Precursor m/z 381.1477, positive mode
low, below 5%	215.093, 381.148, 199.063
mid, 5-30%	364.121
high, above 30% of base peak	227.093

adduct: [M+H]+
candidate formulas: C19H17FN6O2 (+1.9 ppm), C13H27F2O8P (-1.9 ppm), C11H24ClF3N6OS (+8.2 ppm); 116 CHNOPSFCl formulas within 10 ppm
formula: C19H17FN6O2
precursor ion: C19H18FN6O2+
fragments: 364.121 C19H15FN5O2+, 227.093 C12H11N4O+
neutral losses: H3N (ammonia) to 364.121
name: 4-[({4-ethyl-5-oxo-4H,5H-[1,2,4]triazolo[4,3-a]quinazolin-1-yl}methyl)amino]-2-fluorobenzamide
smiles: c1cc(NCc2nnc3n(CC)c(=O)c4ccccc4n23)cc(F)c1C(N)=O
instrument: Bruker timsTOF Pro 2
collision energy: 20 eV
ccs: 193.7
